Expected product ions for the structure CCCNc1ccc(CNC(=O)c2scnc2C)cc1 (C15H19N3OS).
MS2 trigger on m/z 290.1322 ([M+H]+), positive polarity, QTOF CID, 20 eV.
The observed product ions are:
[100.022 2.1; 106.066 6.0; 143.028 75.3; 148.113 100.0; 290.133 23.4]
